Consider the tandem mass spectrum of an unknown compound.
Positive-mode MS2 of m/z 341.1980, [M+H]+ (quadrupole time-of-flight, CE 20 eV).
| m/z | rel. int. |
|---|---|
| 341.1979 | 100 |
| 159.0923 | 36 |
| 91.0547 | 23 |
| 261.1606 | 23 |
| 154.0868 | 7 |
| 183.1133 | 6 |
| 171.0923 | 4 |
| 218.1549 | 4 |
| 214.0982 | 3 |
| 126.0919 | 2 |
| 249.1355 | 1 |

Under [M+H]+, neutral M equals 341.1980 - 1.0073 = 340.1907 Da.
The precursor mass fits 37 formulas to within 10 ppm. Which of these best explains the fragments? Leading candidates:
C16H25FN4O3 -1.0 ppm, 93%
C19H24N4O2 +2.3 ppm, 100%
C16H28N4O2S -7.6 ppm, 93%
Formula C19H24N4O2 matches the most product ion signal (+2.3 ppm, 10 rings plus double bonds).
Reading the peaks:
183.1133 C9H15N2O2+, loss of C10H10N2
171.0923 C11H11N2+, loss of C8H14N2O2
159.0923 C10H11N2+, loss of C9H14N2O2
154.0868 C8H12NO2+, loss of C11H13N3
91.0547 C7H7+, loss of C12H18N4O2; benzyl/tropylium
Fragment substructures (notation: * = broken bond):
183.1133 *CNC(=O)N1CC2(CCOCC2)C1
171.0923 *Cc1cnn(Cc2ccccc2)c1
159.0923 *c1cnn(Cc2ccccc2)c1
154.0868 *C(=O)N1CC2(CCOCC2)C1
We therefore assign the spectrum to O=C(NCc1cnn(Cc2ccccc2)c1)N1CC2(CCOCC2)C1, a compound of formula C19H24N4O2.
